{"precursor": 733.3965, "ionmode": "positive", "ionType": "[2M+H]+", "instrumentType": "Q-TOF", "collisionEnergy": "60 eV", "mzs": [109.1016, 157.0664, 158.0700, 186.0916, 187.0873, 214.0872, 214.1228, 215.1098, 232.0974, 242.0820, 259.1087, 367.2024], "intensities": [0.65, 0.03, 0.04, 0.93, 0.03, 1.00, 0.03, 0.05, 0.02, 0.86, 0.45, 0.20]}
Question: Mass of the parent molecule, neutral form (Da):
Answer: 366.1943
Question: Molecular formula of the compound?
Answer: C22H26N2O3
Question: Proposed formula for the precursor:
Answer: C44H53N4O6+
Question: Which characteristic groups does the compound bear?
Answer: amide, imide, benzene ring
Question: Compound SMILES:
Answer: O=C(CN1C(=O)CC2(CCc3ccccc32)C1=O)NCCC1=CCCCC1
Question: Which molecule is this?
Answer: N-[2-(cyclohex-1-en-1-yl)ethyl]-2-{2',5'-dioxo-2,3-dihydrospiro[indene-1,3'-pyrrolidin]-1'-yl}acetamide
